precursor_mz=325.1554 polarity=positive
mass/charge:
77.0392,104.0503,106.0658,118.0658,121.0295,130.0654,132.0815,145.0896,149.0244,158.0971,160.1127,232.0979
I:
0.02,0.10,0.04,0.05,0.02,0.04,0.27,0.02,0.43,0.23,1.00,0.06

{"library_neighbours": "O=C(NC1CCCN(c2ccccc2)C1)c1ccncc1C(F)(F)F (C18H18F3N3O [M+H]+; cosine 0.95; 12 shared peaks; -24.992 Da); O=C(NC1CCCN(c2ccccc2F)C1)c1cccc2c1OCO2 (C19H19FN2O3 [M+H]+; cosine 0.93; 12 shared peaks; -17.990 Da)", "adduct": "[M+H]+", "neutral_mass": "324.1474", "formula": "C19H20N2O3", "diagnostic_ions": "77.0392 = phenyl", "smiles": "O=C(NC1CCCN(c2ccccc2)C1)c1cccc2c1OCO2", "instrument": "Bruker timsTOF Pro 2", "collision_energy": "40 eV", "ccs": "182.3"}
